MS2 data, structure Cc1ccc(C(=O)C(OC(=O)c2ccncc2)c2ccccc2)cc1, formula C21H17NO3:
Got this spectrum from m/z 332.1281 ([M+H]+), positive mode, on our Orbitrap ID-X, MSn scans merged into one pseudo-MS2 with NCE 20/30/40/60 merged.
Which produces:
{165.0699, 100} C13H9+
{166.0777, 57} C13H10+
{124.0391, 57} C6H6NO2+
{96.0443, 48} C5H6NO+
{181.1011, 36} C14H13+
{80.0493, 29} C5H6N+
{332.1292, 19} C21H18NO3+
{53.0385, 17}
{164.0620, 15} C13H8+
{209.0962, 11} C15H13O+
{79.0415, 7} C5H5N+
{115.0542, 6} C9H7+
